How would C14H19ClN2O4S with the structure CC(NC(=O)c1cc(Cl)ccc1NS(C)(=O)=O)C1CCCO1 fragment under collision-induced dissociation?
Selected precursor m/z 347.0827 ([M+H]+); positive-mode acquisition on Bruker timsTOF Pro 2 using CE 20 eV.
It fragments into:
m/z=81.070, I=6, id=C6H9+
m/z=98.073, I=5, id=C6H10O+
m/z=99.081, I=34, id=C6H11O+
m/z=116.108, I=24, id=C6H14NO+
m/z=170.024, I=5
m/z=171.033, I=4, id=C7H8ClN2O+
m/z=188.082, I=2
m/z=198.055, I=3, id=C12H8NO2+
m/z=231.983, I=23, id=C8H7ClNO3S+
m/z=249.009, I=8, id=C8H10ClN2O3S+
m/z=268.097, I=22
m/z=347.083, I=100, id=C14H20ClN2O4S+
CCS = 172.8
